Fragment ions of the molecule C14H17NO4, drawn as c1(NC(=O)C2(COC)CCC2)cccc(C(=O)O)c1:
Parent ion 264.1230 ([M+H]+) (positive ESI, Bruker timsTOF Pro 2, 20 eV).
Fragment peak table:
65.0391 2 C5H5+
67.0546 38 C5H7+
69.0703 2 C5H9+
99.0806 100 C6H11O+
120.0444 14 C7H6NO+
127.0758 10 C7H11O2+
136.0393 2 C7H6NO2+
164.0346 12 C8H6NO3+
214.0872 5 C13H12NO2+
232.0979 4 C13H14NO3+
CCS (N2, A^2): 163.5
